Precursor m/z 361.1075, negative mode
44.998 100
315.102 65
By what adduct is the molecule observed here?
[M+HCOO]-
Molecular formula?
C16H17ClN4O
Write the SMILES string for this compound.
O=C(c1ccccc1Cl)N1CCC(Nc2ccncn2)CC1
Instrument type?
Orbitrap ID-X
Collision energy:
15% (normalized)
